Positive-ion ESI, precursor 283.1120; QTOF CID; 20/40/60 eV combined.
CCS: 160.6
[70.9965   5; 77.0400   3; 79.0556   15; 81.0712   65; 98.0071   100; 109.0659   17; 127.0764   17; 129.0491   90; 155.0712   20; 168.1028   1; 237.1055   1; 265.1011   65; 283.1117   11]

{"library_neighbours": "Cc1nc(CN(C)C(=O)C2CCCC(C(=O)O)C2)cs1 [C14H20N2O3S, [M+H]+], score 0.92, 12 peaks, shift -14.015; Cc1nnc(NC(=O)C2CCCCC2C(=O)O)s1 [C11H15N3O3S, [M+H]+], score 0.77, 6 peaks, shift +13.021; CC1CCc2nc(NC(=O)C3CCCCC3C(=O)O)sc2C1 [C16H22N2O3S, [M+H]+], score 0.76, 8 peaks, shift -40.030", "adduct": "[M+H]+", "formula": "C13H18N2O3S", "fragments": "129.0491 C5H9N2S+, 98.0071 C4H4NS+, 81.0712 C6H9+", "rdbe": "6", "groups": "carboxylic acid, amide, thiazole", "smiles": "CN(Cc1cscn1)C(=O)C1CCCC(C(=O)O)C1", "name": "3-{methyl[(1,3-thiazol-4-yl)methyl]carbamoyl}cyclohexane-1-carboxylic acid"}
